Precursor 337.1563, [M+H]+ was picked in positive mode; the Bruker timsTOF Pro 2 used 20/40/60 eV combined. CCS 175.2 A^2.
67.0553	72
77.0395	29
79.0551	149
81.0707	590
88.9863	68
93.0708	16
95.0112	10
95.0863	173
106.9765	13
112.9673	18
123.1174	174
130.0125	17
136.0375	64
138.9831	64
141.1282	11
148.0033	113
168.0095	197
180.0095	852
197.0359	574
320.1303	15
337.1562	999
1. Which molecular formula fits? C15H23F3N2OS
2. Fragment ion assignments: 197.0359 C6H8F3N2S+, 180.0095 C6H5F3NS+, 168.0095 C5H5F3NS+, 123.1174 C9H15+, 81.0707 C6H9+
3. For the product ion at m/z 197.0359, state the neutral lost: C9H16O
4. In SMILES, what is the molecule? FC(F)(F)c1nc(C)sc1CNC(CCO)C1CCCCC1
